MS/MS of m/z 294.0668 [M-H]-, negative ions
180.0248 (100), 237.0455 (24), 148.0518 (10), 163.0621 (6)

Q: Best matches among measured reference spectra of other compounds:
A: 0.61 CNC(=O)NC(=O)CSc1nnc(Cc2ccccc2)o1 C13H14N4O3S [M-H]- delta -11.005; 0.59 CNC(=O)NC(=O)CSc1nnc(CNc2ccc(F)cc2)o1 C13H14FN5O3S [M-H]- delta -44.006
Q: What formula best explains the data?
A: C11H13N5O3S
Q: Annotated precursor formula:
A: C11H12N5O3S-
Q: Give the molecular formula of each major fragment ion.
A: 237.0455 C9H9N4O2S-, 180.0248 C7H6N3OS-, 148.0518 C7H6N3O-
Q: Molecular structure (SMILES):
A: CNC(=O)NC(=O)CSc1nnc(-c2ccco2)n1C
Q: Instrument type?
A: Bruker timsTOF Pro 2
Q: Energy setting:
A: 20/40/60 eV combined
Q: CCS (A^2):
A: 165.4
